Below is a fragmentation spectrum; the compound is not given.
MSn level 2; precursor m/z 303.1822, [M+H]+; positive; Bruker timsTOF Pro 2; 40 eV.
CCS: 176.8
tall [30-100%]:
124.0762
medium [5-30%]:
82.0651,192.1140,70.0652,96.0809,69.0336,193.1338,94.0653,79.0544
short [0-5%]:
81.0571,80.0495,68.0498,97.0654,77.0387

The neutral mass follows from [M+H]+ as 303.1822 - 1.0073 = 302.1749 Da.
Taking C16H22N4O2 from the 16 candidates at 10 ppm (+2.1 ppm error, RDBE 8).
Taking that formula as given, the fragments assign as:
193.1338 C11H17N2O+, loss of C5H6N2O
192.1140 C10H14N3O+, loss of C6H9NO
124.0762 C7H10NO+, loss of C9H13N3O
96.0809 C6H10N+, loss of C10H13N3O2
94.0653 C6H8N+, loss of C10H15N3O2
82.0651 C5H8N+, loss of C11H15N3O2
81.0571 C5H7N+, loss of C11H16N3O2
80.0495 C5H6N+, loss of C11H17N3O2
70.0652 C4H8N+, loss of C12H15N3O2; pyrrolinium (proline/pyrrolidine immonium)
Fragmentation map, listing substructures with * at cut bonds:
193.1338 *C1CCCN1Cc1ncc(C(C)C)o1
192.1140 *CN1CCCC1c1noc(C2CC2)n1
124.0762 *Cc1ncc(C(C)C)o1
82.0651 *CN1CCCC1*
These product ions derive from CC(C)c1cnc(CN2CCCC2c2noc(C3CC3)n2)o1, molecular formula C16H22N4O2.
